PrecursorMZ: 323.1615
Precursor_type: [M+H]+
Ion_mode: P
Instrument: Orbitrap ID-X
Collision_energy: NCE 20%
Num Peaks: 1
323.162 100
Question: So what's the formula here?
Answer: C17H18N6O
